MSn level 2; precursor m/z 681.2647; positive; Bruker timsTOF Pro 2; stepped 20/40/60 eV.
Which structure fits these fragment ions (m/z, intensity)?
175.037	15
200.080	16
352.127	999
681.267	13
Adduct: [2M+Na]+
Formula: C17H19N3O4
Precursor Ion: C34H38N6NaO8+
Fragments: 352.127 C17H19N3NaO4+
Smiles: COc1ccccc1C(=O)N1CCCCC1c1[nH]ncc1C(=O)O
